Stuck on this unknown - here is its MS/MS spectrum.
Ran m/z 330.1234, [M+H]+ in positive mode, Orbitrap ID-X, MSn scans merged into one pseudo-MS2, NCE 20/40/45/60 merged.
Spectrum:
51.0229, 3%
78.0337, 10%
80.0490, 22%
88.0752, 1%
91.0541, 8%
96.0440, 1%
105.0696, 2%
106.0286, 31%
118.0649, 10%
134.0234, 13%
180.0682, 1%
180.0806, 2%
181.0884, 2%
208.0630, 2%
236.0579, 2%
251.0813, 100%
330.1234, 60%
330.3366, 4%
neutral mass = 329.1164
formula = C20H15N3O2
groups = amide, benzene ring, pyridine
smiles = Cc1cccc(-c2nc3cc(NC(=O)c4ccccn4)ccc3o2)c1
